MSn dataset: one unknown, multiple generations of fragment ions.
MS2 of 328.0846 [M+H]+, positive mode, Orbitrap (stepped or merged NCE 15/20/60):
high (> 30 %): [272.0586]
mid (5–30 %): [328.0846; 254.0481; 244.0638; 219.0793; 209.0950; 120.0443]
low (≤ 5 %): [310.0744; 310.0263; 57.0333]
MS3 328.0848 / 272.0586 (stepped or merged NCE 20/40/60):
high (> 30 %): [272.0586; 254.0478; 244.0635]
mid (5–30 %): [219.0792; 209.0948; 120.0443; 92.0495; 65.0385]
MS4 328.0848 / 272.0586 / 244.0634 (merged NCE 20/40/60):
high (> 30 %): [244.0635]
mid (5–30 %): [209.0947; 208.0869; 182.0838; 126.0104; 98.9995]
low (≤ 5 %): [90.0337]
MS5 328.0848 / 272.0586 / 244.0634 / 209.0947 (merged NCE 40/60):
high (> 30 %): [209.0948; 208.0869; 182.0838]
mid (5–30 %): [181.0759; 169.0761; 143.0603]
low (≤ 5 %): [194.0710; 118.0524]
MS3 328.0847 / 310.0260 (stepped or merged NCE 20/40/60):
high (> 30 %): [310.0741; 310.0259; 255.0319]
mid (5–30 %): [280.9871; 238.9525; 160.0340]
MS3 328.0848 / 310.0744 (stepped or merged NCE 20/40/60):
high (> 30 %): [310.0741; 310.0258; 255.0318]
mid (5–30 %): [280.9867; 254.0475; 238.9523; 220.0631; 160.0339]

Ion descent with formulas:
C17H15ClN3O2+, minus C3H4O gives C14H11ClN3O+, minus CO gives C13H11ClN3+, minus Cl gives C13H11N3+
C17H15ClN3O2+, minus H2O gives C17H13ClN3O+
Determine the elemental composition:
C17H14ClN3O2
Propose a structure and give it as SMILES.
CCC(=O)Nc1ccccc1-c1nc2cc(Cl)ccc2[nH]c1=O
